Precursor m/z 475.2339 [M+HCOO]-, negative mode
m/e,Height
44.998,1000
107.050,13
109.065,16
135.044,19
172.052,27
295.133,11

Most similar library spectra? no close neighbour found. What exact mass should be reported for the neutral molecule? 430.2355. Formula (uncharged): C25H34O6. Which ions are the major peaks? 44.998 CHO2-. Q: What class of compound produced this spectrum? Lipids and lipid-like molecules > Steroids and steroid derivatives > Hydroxysteroids. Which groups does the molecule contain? ketone, alcohol, steroid-type tetracycle. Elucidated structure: CCCC1OC2CC3C4CCC5=CC(=O)C=CC5(C)C4C(O)CC3(C)C2(C(=O)CO)O1. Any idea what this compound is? budesonide. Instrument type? Orbitrap ID-X. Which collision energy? NCE 60%.
